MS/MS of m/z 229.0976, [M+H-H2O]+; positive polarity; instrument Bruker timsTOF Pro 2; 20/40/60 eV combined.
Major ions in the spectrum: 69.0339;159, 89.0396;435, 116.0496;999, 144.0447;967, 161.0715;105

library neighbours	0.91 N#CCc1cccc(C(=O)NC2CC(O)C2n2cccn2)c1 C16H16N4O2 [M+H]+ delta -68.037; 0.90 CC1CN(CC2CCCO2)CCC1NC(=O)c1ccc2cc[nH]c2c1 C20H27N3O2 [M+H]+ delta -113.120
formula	C13H14N2O3
fragments	144.0447 C9H6NO+, 116.0496 C8H6N+, 89.0396 C7H5+
smiles	CC(CC(=O)O)NC(=O)c1ccc(CC#N)cc1
